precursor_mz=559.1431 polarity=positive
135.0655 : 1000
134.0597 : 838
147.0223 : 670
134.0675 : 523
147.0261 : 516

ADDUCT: [2M+H]+
FORMULA: C12H13N3O3S
SMILES: n1cc(S(=O)(=O)N2CCOc3ccccc32)c(C)[nH]1
NAME: 4-[(5-methyl-1H-pyrazol-4-yl)sulfonyl]-3,4-dihydro-2H-1,4-benzoxazine
INSTRUMENT: Bruker timsTOF Pro 2
COLLISION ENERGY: 60 eV
CCS: 221.8
